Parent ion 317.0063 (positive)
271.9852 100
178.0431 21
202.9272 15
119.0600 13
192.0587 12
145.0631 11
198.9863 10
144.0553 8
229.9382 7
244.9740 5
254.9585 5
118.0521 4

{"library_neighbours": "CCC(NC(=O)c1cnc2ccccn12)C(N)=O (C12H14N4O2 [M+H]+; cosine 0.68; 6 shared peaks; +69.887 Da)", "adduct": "[M+H]+", "formula": "C10H13BrN4OS", "fragments": "271.9852 C9H11BrN3S+; 229.9382 C6H5BrN3S+; 202.9272 C5H4BrN2S+; 192.0587 C9H10N3S+; 178.0431 C8H8N3S+", "neutral_losses": "CH3NO (formamide (or NH3 + CO)) to 271.9852", "smiles": "CSc1ncc(Br)c(N2CCCC2C(N)=O)n1", "instrument": "Orbitrap ID-X", "collision_energy": "NCE 60"}
